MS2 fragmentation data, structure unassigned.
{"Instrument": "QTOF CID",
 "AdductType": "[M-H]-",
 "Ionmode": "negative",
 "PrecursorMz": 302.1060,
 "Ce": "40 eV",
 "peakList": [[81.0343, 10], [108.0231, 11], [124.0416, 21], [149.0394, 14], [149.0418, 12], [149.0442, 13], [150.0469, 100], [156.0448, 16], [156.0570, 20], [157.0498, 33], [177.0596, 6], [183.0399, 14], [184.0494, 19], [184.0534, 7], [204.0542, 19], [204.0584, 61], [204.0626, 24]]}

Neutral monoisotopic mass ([M-H]-): 302.1060 + 1.0073 = 303.1133 Da
Mass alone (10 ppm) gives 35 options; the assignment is C14H14FN5O2, error +0.4 ppm, RDBE 10.
Assigned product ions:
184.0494 C10H6N3O-, loss of C4H7FN2O
157.0498 C8H5N4-, loss of C6H8FNO2
149.0442 C6H5N4O-, loss of C8H8FNO
81.0343 C5H5O-, loss of C9H8FN5O
Annotation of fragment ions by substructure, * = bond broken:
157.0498 *Nc1cnn(-c2ncccc2*)c1
With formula C14H14FN5O2, the structure that explains the spectrum is NC(=O)C1CCC1C(=O)Nc1cnn(-c2ncccc2F)c1.
